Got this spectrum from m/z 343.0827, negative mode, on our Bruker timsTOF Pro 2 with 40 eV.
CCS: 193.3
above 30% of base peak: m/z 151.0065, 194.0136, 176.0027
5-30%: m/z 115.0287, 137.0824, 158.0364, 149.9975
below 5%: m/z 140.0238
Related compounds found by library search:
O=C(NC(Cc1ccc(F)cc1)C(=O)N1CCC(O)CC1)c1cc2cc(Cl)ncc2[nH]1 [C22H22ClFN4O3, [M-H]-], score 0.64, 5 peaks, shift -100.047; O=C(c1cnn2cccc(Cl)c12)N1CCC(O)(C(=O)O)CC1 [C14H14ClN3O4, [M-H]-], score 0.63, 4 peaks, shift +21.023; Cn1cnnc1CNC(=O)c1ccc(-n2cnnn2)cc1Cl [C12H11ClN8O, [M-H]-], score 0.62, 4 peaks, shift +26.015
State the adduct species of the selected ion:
[M-H]-
Best-fit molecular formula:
C14H13ClN8O
Putative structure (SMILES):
O=C(NCc1nc(C2CC2)n[nH]1)c1ccc(-n2cnnn2)cc1Cl
